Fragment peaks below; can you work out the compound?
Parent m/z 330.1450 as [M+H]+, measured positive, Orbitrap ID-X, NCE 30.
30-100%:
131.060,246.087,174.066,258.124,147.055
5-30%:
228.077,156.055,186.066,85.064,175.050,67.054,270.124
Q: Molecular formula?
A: C17H19N3O4
Q: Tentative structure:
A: O=C(O)CCN(C(=O)c1nccc2cccnc12)C1CCOCC1
